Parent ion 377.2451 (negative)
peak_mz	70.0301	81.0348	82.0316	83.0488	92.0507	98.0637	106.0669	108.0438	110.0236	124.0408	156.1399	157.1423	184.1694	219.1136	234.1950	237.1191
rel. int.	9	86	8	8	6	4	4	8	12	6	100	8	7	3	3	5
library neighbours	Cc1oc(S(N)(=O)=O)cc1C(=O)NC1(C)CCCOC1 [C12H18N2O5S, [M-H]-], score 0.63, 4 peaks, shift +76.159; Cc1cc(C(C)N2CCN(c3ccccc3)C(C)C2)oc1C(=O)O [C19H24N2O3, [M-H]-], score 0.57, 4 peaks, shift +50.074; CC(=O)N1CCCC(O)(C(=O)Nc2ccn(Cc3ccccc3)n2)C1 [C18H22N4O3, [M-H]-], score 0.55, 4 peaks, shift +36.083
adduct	[M-H]-
formula	C21H34N2O4
smiles	C(=O)(CC(CC)C(C)(C)C)N1CCC(O)(CNC(=O)c2occc2C)CC1
instrument	Bruker timsTOF Pro 2
collision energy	60 eV
ccs	206.9
